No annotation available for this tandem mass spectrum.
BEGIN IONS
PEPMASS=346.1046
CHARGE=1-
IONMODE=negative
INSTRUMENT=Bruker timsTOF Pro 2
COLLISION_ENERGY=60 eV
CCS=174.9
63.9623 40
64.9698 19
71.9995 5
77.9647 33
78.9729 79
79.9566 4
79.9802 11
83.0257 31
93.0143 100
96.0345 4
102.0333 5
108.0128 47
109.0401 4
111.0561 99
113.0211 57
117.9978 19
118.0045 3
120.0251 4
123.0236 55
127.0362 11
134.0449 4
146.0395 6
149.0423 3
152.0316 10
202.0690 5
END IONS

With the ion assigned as [M-H]-, the free molecule has mass 346.1046 + 1.0073 = 347.1119.
Of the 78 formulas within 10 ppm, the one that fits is C14H19F2N3O3S (+1.0 ppm, RDBE 6).
Working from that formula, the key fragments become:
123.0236 C2H7N2O2S-, loss of C12H11F2NO
113.0211 C6H3F2-, loss of C8H15N3O3S
111.0561 C5H7N2O-, loss of C9H11F2NO2S
108.0128 C2H6NO2S-, loss of C12H12F2N2O
93.0143 C6H2F-, loss of C8H16FN3O3S
78.9729 HNO2S-, loss of C14H17F2N2O
77.9647 NO2S-, loss of C14H18F2N2O
64.9698 HO2S-, loss of C14H17F2N3O
63.9623 O2S-, loss of C14H18F2N3O
Fragment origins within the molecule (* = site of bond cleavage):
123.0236 *NS(=O)(=O)N(C)C
113.0211 *c1ccc(F)cc1F
111.0561 *NC1CCCN(*)C1=O
108.0128 *S(=O)(=O)N(C)C
With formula C14H19F2N3O3S, the structure that explains the spectrum is CN(C)S(=O)(=O)NC1CCCN(Cc2ccc(F)cc2F)C1=O.
Because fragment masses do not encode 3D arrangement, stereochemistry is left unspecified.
